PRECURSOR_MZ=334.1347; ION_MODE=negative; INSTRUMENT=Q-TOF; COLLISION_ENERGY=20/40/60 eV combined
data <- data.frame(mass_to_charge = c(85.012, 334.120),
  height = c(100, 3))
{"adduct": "[M-H]-", "candidate_formulas": "C11H24ClF2N3O4 (-1.1 ppm), C15H21N5O2S (+1.1 ppm), C13H26N3O3PS (-3.8 ppm), C15H26FNO2S2 (+9.2 ppm); 46 CHNOPSFCl formulas within 10 ppm", "formula": "C15H21N5O2S", "precursor_ion": "C15H20N5O2S-", "smiles": "CCc1nnsc1C(=O)NC1CCCOC1c1cnn(CC)c1"}
